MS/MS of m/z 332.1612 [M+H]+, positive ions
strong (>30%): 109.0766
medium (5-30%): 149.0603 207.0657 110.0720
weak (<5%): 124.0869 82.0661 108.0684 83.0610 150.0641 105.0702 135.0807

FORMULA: C17H21N3O4
SMILES: Cc1cc(C(=O)NC(C)c2cnn(C)c2)cc(C)c1OCC(=O)O
INSTRUMENT: Bruker timsTOF Pro 2
COLLISION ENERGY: 40 eV
CCS: 194.3
